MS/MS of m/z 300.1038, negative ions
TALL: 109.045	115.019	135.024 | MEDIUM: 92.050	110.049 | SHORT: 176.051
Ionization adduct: [M-H]-. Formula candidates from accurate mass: C10H24NO5PS (-0.7 ppm), C17H16FNO3 (-1.1 ppm), C10H16FN7OS (-3.4 ppm), C9H23N3O4S2 (-6.4 ppm), C15H15F4NO (+7.0 ppm); 41 CHNOPSFCl formulas within 10 ppm. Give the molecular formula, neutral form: C17H16FNO3. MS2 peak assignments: 115.019 C8H3O-, 109.045 C7H6F-, 92.050 C6H6N-. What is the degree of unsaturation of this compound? 10. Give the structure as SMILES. C(=O)(O)CCc1ccc(NC(=O)Cc2cccc(F)c2)cc1. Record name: 3-{4-[2-(3-fluorophenyl)acetamido]phenyl}propanoic acid. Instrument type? Bruker timsTOF Pro 2. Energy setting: 60 eV. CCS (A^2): 184.0.
